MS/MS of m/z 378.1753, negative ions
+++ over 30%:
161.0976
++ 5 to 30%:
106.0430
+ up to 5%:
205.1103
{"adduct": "[M-H]-", "formula": "C20H29NO4S", "precursor_ion": "C20H28NO4S-", "smiles": "CCCCN(C(=O)C1CC(C)(C)Oc2ccccc21)C1CCS(=O)(=O)C1", "instrument": "Bruker timsTOF Pro 2", "collision_energy": "40 eV", "ccs": "193.1"}
